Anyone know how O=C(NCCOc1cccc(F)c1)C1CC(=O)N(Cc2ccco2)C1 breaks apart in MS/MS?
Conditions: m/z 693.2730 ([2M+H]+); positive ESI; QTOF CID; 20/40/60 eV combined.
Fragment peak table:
81.0337 ... 0.404 C5H5O+, 138.0554 ... 0.097 C7H8NO2+, 155.0821 ... 0.314, 250.0875 ... 0.109 C13H13FNO3+, 347.1402 ... 1.000 C18H20FN2O4+
CCS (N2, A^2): 252.5
